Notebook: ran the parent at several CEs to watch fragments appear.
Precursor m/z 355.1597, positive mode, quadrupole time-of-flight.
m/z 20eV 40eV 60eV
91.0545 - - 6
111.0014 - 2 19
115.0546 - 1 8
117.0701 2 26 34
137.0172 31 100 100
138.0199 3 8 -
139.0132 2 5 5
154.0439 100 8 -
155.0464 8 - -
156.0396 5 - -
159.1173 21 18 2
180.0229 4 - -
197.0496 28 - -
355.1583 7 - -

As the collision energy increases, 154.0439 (C6H8N3S+) gives way to 137.0172 (C6H5N2S+) as the dominant ion.
1. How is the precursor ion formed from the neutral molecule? [M+H]+
2. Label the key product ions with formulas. 197.0496 C7H9N4OS+, 159.1173 C12H15+, 154.0439 C6H8N3S+, 137.0172 C6H5N2S+, 117.0701 C9H9+
3. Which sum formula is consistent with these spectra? C19H22N4OS
4. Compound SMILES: CC1(C)CCC(NC(=O)NCc2cn3ccsc3n2)c2ccccc21
